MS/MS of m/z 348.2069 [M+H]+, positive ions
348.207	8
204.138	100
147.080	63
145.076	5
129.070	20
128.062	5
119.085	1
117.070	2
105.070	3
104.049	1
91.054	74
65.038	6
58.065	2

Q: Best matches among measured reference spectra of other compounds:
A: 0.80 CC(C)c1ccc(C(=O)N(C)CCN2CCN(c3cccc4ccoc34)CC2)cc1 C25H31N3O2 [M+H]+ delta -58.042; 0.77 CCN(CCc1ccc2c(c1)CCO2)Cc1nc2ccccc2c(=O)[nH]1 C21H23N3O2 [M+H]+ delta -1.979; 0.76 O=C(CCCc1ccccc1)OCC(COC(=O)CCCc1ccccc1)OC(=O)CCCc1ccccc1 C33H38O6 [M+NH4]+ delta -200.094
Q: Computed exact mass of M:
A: 347.1998
Q: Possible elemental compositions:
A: C22H25N3O (-0.4 ppm), C16H30ClF4N (-1.9 ppm), C11H27F2N5O5 (+4.6 ppm); 13 CHNOPSFCl formulas within 5 ppm
Q: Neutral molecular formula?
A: C22H25N3O
Q: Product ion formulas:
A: 204.138 C13H18NO+, 147.080 C10H11O+, 91.054 C7H7+
Q: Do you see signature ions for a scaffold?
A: 91.054 = benzyl/tropylium
Q: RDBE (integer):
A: 12
Q: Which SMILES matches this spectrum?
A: O=C(CCCc1ccccc1)NCCCn1ccnc1-c1ccccc1
Q: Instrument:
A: Orbitrap ID-X, MSn scans merged into one pseudo-MS2
Q: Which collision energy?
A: stepped or merged NCE 20/30/40/60
